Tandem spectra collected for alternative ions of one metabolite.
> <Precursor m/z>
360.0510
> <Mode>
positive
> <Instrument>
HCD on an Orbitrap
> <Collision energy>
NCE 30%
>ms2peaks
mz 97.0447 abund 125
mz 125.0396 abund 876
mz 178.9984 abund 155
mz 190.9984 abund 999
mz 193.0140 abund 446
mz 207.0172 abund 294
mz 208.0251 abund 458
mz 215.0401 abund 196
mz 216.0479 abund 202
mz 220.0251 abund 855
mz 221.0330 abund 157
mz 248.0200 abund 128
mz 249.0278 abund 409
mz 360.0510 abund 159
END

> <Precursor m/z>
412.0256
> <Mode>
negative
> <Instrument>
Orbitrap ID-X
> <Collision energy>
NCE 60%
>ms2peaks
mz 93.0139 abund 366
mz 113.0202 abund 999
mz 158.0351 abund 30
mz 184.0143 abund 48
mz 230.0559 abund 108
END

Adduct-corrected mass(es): 377.0543 from 360.0510 as [M+H-H2O]+, 377.0562 from 412.0256 as [M+Cl]-.
MolecularFormula: C18H16FNO3S2
Propose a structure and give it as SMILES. O=C(COc1ccccc1F)NCC(O)c1ccc(-c2cccs2)s1
